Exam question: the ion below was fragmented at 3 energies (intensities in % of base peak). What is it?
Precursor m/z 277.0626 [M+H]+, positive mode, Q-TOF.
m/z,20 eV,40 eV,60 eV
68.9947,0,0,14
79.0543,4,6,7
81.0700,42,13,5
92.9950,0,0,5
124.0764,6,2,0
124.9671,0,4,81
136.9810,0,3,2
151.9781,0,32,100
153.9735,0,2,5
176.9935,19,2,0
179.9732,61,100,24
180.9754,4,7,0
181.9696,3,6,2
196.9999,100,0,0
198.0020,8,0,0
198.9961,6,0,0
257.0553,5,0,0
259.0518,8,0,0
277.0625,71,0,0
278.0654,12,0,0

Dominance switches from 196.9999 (C5H4F3N2OS+) to 151.9781 (C4HF3NS+) across the collision energy range.
Q: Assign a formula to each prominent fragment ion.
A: 196.9999 C5H4F3N2OS+; 179.9732 C5HF3NOS+; 176.9935 C5H3F2N2OS+; 151.9781 C4HF3NS+; 81.0700 C6H9+; 68.9947 CF3+
Q: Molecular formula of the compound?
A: C11H11F3N2OS
Q: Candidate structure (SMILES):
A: O=C(NC12CCCC1C2)c1ncsc1C(F)(F)F
Q: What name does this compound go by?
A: rac-N-[(1R,5R)-bicyclo[3.1.0]hexan-1-yl]-5-(trifluoromethyl)-1,3-thiazole-4-carboxamide
